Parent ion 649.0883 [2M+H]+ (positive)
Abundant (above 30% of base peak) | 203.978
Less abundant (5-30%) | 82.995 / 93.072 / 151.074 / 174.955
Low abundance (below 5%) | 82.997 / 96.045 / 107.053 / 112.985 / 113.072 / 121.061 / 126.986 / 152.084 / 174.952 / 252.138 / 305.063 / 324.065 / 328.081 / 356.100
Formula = C11H14F2N2O3S2
Smiles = N(CC(F)F)(C(=O)c1cc(S(=O)(=O)NC)cs1)C1CC1
Name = N-cyclopropyl-N-(2,2-difluoroethyl)-4-(methylsulfamoyl)thiophene-2-carboxamide
Instrument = Bruker timsTOF Pro 2
Collision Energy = 60 eV
